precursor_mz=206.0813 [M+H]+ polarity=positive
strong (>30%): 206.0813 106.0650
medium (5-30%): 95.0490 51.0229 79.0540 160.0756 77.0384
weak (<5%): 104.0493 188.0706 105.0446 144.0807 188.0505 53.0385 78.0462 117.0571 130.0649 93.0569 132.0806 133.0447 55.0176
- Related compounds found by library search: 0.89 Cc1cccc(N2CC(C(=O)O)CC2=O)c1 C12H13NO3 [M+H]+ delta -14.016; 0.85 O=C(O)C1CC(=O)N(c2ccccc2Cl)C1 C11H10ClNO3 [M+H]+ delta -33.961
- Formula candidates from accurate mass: C11H11NO3 (+0.6 ppm), C9H13F2NS (+1.7 ppm), C6H12ClN5O (+4.8 ppm), C8H12FNO4 (-4.9 ppm)
- Molecular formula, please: C11H11NO3
- Write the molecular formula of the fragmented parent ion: C11H12NO3+
- Which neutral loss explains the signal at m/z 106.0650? C4H4O3
- Hallmark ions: 77.0384 = phenyl
- Structure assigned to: 5-oxo-1-phenylpyrrolidine-3-carboxylic acid
- Identify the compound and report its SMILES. O=C(O)C1CC(=O)N(c2ccccc2)C1
- MS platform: Orbitrap ID-X, MSn scans merged into one pseudo-MS2
- Energy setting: NCE 15/20/30/40/60 merged
